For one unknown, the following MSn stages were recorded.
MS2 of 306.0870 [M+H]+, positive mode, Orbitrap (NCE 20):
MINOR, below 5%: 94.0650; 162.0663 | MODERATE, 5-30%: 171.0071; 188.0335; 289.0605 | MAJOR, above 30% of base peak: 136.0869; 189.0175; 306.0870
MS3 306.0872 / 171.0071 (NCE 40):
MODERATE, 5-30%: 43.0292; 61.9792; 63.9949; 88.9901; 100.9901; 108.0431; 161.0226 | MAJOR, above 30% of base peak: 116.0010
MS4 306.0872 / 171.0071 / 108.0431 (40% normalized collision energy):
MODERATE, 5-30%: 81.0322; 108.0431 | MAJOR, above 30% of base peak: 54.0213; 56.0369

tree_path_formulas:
C12H13ClN7O+, minus C7H9N3 gives C5H4ClN4O+, minus CClO gives C4H4N4+
Suggest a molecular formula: C12H12ClN7O. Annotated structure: NC(=NC(=O)c1nc(Cl)c(N)nc1N)Nc1ccccc1. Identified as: 3,5-diamino-6-chloro-N-(N-phenylcarbamimidoyl)pyrazine-2-carboxamide.
